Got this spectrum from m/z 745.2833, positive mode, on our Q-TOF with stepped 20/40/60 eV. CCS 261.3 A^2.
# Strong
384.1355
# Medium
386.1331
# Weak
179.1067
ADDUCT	[2M+Na]+
NEUTRAL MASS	361.1460
FORMULA	C18H23N3O3S
SMILES	CCOc1ccc(C(C)NC(=O)C(C)Sc2ncccn2)cc1OC
